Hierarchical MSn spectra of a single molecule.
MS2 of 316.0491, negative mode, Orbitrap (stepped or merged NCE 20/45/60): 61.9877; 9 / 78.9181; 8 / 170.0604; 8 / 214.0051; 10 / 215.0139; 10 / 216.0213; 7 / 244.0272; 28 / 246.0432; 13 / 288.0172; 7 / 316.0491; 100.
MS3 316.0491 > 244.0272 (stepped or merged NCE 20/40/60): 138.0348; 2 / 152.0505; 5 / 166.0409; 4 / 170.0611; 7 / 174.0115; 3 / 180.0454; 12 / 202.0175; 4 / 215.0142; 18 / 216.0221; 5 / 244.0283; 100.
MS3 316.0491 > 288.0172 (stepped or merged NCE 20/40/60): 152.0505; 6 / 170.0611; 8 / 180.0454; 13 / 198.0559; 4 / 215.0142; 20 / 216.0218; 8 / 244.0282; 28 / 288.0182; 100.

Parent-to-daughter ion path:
C15H11ClN3O3- -(C3H4O2)-> C12H7ClN3O-
C15H11ClN3O3- -(C2H4)-> C13H7ClN3O3-
Adduct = [M-H]-
Formula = C15H12ClN3O3
Smiles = CCOC(=O)c1cnc2cc(-c3ccccc3Cl)[nH]n2c1=O
